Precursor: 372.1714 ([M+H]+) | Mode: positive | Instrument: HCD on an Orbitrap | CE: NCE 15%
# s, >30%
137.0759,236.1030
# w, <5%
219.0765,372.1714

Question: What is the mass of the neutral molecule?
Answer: 371.1645
Question: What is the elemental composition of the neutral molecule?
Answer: C20H22FN3O3
Question: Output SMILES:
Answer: CC(C)(NCC(O)Cn1c(-c2ccccc2)noc1=O)c1cccc(F)c1
